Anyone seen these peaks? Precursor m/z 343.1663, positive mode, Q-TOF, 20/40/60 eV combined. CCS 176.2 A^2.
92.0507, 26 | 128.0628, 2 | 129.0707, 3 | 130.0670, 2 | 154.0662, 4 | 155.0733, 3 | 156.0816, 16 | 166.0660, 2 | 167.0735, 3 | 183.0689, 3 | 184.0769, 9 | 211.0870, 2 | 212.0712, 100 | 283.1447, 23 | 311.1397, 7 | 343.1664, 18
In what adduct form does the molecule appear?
[M+H]+
Neutral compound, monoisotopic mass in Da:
342.1580
Possible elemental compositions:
C14H25F3N2O2S (+0.4 ppm), C19H22N2O4 (+3.1 ppm), C17H24F2N2OS (+3.7 ppm), C13H31N2O2PS2 (+7.5 ppm), C9H24Cl2N10 (+8.1 ppm); 55 CHNOPSFCl formulas within 10 ppm
What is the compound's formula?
C19H22N2O4
RDBE:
10
SMILES:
CCC(C)(NC(=O)c1cccc(OCc2cccnc2)c1)C(=O)OC
